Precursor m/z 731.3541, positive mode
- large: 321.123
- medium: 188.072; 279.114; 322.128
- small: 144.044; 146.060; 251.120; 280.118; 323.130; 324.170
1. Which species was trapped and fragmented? [2M+H]+
2. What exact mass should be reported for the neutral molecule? 365.1739
3. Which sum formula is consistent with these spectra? C21H23N3O3
4. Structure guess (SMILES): CCNC(=O)c1ccc(C)c(NC(=O)c2ccc3c(c2)CCN3C(C)=O)c1
5. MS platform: Bruker timsTOF Pro 2
6. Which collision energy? 60 eV
7. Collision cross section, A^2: 262.9
